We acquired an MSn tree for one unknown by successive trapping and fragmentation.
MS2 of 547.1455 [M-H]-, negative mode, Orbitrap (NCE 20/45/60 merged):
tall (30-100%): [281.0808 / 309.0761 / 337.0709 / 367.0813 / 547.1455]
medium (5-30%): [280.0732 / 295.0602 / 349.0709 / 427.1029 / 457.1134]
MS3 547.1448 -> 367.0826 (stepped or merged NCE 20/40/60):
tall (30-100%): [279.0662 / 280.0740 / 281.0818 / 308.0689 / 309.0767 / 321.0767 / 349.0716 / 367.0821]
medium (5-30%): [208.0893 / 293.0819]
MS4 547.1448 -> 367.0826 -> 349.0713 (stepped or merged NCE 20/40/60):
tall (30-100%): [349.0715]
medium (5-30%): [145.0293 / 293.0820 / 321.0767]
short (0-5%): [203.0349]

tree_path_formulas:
C26H27O13- -(C6H12O6)-> C20H15O7- -(H2O)-> C20H13O6-
{"formula": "C26H28O13", "smiles": "C1(O)C(c2c(O)c(C3OCC(O)C(O)C3O)c3oc(-c4ccccc4)cc(=O)c3c2O)OC(CO)C(O)C1O", "name": "Chrysin 6-C-glucoside 8-C-arabinoside", "reported_from": "Scutellaria baicalensis"}
